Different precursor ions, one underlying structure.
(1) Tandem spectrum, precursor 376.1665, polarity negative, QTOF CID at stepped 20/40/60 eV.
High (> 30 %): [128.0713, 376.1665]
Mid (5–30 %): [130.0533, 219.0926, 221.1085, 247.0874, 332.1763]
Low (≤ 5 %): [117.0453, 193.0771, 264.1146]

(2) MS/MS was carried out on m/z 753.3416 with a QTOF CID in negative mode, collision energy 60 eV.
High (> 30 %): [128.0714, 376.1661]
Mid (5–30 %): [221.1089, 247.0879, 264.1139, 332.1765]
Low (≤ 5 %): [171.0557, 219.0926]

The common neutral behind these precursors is 377.1738 from 376.1665 as [M-H]-, 377.1744 from 753.3416 as [2M-H]-.
Formula: C22H23N3O3
Annotate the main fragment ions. from the [2M-H]- precursor, 376.1661 C22H22N3O3-; 332.1765 C21H22N3O-; 247.0879 C16H11N2O-; 221.1089 C15H13N2-; 128.0714 C6H10NO2-
Give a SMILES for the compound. c1ccccc1-n1c(CCC(=O)N2CCC(C)(C(=O)O)C2)nc2ccccc21
What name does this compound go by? 3-methyl-1-[3-(1-phenyl-1H-1,3-benzodiazol-2-yl)propanoyl]pyrrolidine-3-carboxylic acid
